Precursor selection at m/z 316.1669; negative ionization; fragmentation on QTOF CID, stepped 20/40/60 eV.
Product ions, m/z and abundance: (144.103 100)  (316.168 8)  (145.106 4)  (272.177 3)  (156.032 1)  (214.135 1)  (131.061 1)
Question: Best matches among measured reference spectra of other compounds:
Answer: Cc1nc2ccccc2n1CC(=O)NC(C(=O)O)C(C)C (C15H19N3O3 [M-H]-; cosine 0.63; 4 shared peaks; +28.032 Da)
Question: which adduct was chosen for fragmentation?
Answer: [M-H]-
Question: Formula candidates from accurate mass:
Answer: C17H23N3O3 (+0.7 ppm), C11H24N7O2P (+4.0 ppm), C16H28ClNO3 (-5.0 ppm), C10H20FN9O2 (+5.6 ppm); 23 CHNOPSFCl formulas within 10 ppm
Question: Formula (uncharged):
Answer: C17H23N3O3
Question: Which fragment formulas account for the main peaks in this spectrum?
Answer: 144.103 C7H14NO2-
Question: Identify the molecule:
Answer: 2-[N-(2,2-dimethylpropyl)-2-(1-methyl-1H-indazol-3-yl)acetamido]acetic acid
Question: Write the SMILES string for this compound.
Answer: Cn1nc(CC(=O)N(CC(=O)O)CC(C)(C)C)c2ccccc21
